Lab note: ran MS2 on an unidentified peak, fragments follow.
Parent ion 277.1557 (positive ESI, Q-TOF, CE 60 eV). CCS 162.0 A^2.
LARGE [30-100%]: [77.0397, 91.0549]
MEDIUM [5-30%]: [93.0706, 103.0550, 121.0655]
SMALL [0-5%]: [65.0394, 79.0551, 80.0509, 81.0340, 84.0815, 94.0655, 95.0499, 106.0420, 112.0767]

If [M+H]+ is correct, the neutral compound is 277.1557 - 1.0073 = 276.1484 Da.
Of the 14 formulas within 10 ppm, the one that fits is C15H20N2O3 (+3.7 ppm, RDBE 7).
The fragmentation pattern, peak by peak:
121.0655 C8H9O+, loss of C7H12N2O2
103.0550 C8H7+, loss of C7H14N2O3
93.0706 C7H9+, loss of C8H12N2O3
91.0549 C7H7+, loss of C8H14N2O3
77.0397 C6H5+, loss of C9H16N2O3
Structural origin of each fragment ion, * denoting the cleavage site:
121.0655 *CCCc1occc1C*
With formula C15H20N2O3, the structure that explains the spectrum is CC1(C(=O)N2CCCc3occc3C2)CCC(=O)NC1.
